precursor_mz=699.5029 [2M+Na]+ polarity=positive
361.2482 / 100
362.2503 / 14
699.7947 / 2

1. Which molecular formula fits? C19H34N2O3
2. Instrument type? Bruker timsTOF Pro 2
3. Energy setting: 20 eV
4. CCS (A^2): 268.2
